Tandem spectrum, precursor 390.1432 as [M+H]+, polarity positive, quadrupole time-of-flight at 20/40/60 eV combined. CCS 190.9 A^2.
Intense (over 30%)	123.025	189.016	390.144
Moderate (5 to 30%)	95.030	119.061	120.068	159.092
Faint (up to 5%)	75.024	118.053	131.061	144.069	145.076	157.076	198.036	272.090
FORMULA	C20H18F3N3O2
GROUPS	amide; benzene ring; pyridine; piperidine; trifluoromethyl
SMILES	O=C(c1ccccc1OC(F)(F)F)N1CCC(c2c[nH]c3ncccc23)CC1
